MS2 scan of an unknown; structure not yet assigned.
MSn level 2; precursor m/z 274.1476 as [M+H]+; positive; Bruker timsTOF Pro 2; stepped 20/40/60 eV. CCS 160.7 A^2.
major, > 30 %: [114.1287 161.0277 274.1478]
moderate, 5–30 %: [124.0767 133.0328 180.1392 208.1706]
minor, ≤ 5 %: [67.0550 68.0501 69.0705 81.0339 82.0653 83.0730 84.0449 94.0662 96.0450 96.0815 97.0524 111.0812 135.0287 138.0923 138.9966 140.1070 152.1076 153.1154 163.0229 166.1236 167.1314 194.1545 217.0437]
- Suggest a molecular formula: C13H23NO3S
- Report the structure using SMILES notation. CC(C)CN(C(=O)CC1CCS(=O)(=O)C1)C1CC1
